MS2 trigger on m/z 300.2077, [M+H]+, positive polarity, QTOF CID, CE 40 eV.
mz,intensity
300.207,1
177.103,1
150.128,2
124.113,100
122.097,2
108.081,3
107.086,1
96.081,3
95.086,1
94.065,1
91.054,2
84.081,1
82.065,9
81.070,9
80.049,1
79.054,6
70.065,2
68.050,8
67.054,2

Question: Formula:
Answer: C18H25N3O
Question: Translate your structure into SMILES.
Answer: CC(=O)Nc1cccc(NC2CC3CCC(C2)N3C2CC2)c1
